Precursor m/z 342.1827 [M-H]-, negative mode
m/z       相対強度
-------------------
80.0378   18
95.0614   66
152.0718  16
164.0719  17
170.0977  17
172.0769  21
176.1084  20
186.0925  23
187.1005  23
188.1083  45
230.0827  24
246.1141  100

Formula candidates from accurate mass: C12H25N9OS (-0.9 ppm), C19H25N3O3 (+1.1 ppm), C12H31ClN5O2P (-1.2 ppm), C13H31Cl2N5O (-1.7 ppm), C16H26FN3O4 (-2.2 ppm); 20 CHNOPSFCl formulas within 5 ppm
Best-fit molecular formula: C19H25N3O3
Fragment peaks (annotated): 246.1141 C14H16NO3-; 188.1083 C12H14NO-; 95.0614 C5H7N2-
Deduced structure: C1(=O)CC(C)(C)CC2=C1C(c1cnn(C)c1C)C(C(=O)OC)=C(C)N2
Which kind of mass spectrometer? Orbitrap ID-X
Collision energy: 60% (normalized)
